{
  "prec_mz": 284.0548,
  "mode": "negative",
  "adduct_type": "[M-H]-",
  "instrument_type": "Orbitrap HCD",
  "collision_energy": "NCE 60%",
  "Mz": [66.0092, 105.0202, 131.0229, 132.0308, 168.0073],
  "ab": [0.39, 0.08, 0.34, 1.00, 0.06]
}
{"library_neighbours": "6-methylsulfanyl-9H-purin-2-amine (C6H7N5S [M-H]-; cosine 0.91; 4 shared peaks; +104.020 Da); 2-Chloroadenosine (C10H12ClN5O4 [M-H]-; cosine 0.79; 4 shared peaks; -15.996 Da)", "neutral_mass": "285.0629", "candidate_formulas": "C6H10F3N7OS (+0.4 ppm), C8H16FN3O3S2 (+1.3 ppm), C10H12ClN5O3 (-2.8 ppm), C11H12F5NS (+3.6 ppm); 18 CHNOPSFCl formulas within 5 ppm", "formula": "C10H12ClN5O3", "class": "Nucleosides, nucleotides, and analogues > Purine nucleosides > Purine 2-deoxyribonucleosides", "smiles": "c12nc(Cl)nc(N)c1ncn2C1CC(O)C(CO)O1", "name": "Cladribine"}
